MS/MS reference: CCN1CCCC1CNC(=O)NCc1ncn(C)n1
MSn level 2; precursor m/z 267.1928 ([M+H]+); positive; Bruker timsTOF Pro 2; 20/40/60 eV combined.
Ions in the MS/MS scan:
<pre>
m/z 82.0657, Int. 3 <C5H8N+>
m/z 84.0813, Int. 17 <C5H10N+>
m/z 96.0562, Int. 10 <C4H6N3+>
m/z 110.0966, Int. 2 <C7H12N+>
m/z 112.1124, Int. 43 <C7H14N+>
m/z 113.0820, Int. 2 <C4H9N4+>
m/z 127.0870, Int. 18 <C6H11N2O+>
m/z 129.1389, Int. 19 <C7H17N2+>
m/z 155.1183, Int. 100 <C8H15N2O+>
m/z 267.1933, Int. 25 <C12H23N6O+>
</pre>
Ion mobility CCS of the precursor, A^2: 161.9
